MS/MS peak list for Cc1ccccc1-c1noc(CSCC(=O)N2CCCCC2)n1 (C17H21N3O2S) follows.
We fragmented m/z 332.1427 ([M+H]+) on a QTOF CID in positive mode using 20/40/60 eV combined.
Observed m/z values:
-----
84.0815,19 [C5H10N+]
98.0971,72 [C6H12N+]
112.0767,2 [C6H10NO+]
130.0694,5 [C6H12NS+]
133.0768,3 [C8H9N2+]
158.0643,7 [C7H12NOS+]
172.0800,100 [C8H14NOS+]
200.0748,37
332.1432,8 [C17H22N3O2S+]
-----
CCS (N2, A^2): 178.7
